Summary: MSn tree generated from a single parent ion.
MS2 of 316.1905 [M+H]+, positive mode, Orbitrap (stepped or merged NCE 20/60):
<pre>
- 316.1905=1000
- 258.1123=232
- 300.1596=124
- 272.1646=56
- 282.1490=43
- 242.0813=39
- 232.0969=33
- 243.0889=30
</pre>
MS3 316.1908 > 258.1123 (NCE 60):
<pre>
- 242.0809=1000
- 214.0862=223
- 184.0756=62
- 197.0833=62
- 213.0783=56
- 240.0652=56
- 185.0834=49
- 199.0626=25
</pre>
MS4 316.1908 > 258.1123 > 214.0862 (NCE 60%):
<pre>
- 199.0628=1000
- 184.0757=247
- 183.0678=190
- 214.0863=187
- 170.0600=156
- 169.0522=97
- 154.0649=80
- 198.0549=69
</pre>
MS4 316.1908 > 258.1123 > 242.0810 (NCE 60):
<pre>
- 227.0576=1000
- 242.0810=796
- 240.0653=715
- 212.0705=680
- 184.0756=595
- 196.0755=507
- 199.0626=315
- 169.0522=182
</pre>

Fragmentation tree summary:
C19H26NO3+ -(C4H10)-> C15H16NO3+ -(C2H4O)-> C13H12NO2+
C19H26NO3+ -(C4H10)-> C15H16NO3+ -(CH4)-> C14H12NO3+
Which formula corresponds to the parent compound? C19H25NO3. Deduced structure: COc1cc2c(cc1OC)C1=CC(=O)C(CC(C)C)CN1CC2.
